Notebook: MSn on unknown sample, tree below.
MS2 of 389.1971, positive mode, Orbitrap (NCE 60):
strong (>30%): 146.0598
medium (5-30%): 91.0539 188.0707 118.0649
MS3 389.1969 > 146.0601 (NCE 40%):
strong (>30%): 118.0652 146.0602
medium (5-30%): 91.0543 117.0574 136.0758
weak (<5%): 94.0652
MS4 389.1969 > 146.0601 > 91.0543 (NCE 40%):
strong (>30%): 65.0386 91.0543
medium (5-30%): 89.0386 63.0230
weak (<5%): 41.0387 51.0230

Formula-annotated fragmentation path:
C23H25N4O2+ -(C14H17N3O)-> C9H8NO+ -(C2HNO)-> C7H7+
1. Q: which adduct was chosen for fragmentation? [M+H]+
2. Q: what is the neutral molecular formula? C23H24N4O2
3. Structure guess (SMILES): c1cccc(Cn2ccnc2CN(C)C(=O)c2ccc3c(c2)CCN3C(C)=O)c1
